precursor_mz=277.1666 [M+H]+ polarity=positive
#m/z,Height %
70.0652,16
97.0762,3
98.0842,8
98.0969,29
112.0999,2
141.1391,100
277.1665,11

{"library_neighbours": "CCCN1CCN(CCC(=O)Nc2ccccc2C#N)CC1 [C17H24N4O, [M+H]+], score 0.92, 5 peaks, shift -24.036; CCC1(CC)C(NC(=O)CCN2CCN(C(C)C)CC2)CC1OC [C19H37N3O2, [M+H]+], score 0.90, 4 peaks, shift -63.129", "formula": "C14H20N4O2", "name": "1-{[3-(furan-2-yl)-1,2,4-oxadiazol-5-yl]methyl}-4-propylpiperazine", "smiles": "CCCN1CCN(Cc2nc(-c3ccco3)no2)CC1", "instrument": "Bruker timsTOF Pro 2", "collision_energy": "stepped 20/40/60 eV", "ccs": "159.8"}
